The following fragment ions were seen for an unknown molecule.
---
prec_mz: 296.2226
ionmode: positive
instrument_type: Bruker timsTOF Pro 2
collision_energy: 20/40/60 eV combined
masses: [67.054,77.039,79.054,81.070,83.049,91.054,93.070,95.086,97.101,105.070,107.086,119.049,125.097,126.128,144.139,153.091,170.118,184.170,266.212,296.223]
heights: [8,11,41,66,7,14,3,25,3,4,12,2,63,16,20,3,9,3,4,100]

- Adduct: [M+H]+
- Exact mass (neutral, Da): 295.2147
- Precursor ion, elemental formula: C17H30NO3+
- Annotate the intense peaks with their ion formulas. 125.097 C8H13O+, 81.070 C6H9+, 79.054 C6H7+
- What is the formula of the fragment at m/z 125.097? C8H13O+
- Which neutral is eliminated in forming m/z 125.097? C9H17NO2
- Which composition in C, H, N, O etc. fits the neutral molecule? C17H29NO3
- Sum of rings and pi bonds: 4
- Key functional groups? amide; alcohol; piperidine
- Candidate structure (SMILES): CCC1(CO)CCCN(C(=O)C2(C3CC3)CCOCC2)C1
- Proposed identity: [1-(4-cyclopropyloxane-4-carbonyl)-3-ethylpiperidin-3-yl]methanol
